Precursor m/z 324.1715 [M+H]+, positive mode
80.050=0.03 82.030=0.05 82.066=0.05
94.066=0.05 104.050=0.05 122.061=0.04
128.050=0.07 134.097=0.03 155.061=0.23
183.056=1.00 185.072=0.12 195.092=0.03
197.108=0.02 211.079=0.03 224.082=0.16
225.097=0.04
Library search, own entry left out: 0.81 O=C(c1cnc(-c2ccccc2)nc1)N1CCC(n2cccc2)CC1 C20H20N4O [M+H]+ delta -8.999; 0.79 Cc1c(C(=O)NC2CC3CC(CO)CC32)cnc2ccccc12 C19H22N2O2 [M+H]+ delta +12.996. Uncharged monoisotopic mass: 323.1634. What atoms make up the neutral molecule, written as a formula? C19H21N3O2. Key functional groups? amide, benzene ring, pyrimidine. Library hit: N-cyclopropyl-N-[(oxolan-3-yl)methyl]-2-phenylpyrimidine-5-carboxamide. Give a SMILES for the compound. O=C(c1cnc(-c2ccccc2)nc1)N(CC1CCOC1)C1CC1. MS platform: Bruker timsTOF Pro 2. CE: 40 eV.
